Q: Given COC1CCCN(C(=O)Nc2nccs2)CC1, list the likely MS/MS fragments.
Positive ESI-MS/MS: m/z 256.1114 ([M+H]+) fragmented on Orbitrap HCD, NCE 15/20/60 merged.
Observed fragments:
130.1224 100 C7H16NO+
126.9957 26 C4H3N2OS+
44.0493 16 C2H6N+
98.0962 14 C6H12N+
256.1115 13 C11H18N3O2S+
58.0649 12 C3H8N+
102.0546 9
156.1017 6 C8H14NO2+
58.9947 3
81.0695 3 C6H9+
69.0695 2 C5H9+
